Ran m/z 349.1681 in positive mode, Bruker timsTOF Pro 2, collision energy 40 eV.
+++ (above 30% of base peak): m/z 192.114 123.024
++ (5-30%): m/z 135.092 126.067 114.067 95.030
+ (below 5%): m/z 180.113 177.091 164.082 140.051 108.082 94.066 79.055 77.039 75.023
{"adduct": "[M+H]+", "neutral_mass": "348.1598", "precursor_ion": "C17H22FN4O3+", "fragments": "180.113 C9H14N3O+, 126.067 C5H8N3O+, 123.024 C7H4FO+, 114.067 C4H8N3O+, 95.030 C6H4F+", "diagnostic_ions": "77.039 = phenyl", "formula": "C17H21FN4O3", "rdbe": "9", "smiles": "Cn1nc(C2CC(O)C(CNC(=O)c3ccccc3F)C2)n(C)c1=O"}
